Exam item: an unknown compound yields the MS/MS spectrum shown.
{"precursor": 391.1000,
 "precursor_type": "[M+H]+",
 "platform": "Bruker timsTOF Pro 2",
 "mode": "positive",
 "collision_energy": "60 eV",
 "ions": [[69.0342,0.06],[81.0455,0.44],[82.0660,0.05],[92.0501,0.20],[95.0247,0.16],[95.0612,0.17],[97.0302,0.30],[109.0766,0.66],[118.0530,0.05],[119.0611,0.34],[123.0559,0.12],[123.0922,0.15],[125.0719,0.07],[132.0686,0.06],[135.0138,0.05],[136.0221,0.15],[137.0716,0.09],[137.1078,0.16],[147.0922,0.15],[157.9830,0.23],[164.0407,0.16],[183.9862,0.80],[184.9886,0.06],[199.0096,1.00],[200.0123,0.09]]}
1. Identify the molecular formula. C18H19ClN4O2S
2. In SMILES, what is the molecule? CCn1cc(C2OCCC2C(=O)N(C)c2nc3cccc(Cl)c3s2)cn1
